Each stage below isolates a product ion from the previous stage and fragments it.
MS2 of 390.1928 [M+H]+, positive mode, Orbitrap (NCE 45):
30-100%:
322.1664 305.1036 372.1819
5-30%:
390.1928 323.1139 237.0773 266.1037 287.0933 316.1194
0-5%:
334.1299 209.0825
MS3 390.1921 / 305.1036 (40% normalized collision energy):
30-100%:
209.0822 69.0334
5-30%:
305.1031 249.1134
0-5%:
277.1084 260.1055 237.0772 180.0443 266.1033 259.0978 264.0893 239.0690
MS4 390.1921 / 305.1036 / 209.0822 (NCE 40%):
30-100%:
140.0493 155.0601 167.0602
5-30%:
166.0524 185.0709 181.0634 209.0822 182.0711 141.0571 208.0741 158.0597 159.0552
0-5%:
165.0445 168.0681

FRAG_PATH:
C22H24N5O2+, minus C5H11N gives C17H13N4O2+, minus C5H4O2 gives C12H9N4+
{"formula": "C22H23N5O2", "smiles": "CC1(C)CN(C(=O)c2ccc(-c3cccc4nc(NC(=O)C5CC5)nn34)cc2)C1", "name": "Solcitinib"}
